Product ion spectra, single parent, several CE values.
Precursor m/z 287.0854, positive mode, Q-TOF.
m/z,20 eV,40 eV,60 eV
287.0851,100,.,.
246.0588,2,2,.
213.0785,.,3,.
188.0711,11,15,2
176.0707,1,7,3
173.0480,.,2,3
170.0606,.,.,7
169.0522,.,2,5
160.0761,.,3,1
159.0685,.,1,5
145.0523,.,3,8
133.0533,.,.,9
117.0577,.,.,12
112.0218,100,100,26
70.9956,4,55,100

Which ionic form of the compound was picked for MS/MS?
[M+H]+
Q: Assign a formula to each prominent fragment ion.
188.0711 C11H10NO2+, 117.0577 C8H7N+, 112.0218 C5H6NS+
So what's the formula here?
C15H14N2O2S
Which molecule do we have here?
7-methoxy-4-[(2-methyl-1,3-thiazol-4-yl)methoxy]quinoline
Structure, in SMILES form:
COc1ccc2c(OCc3csc(C)n3)ccnc2c1
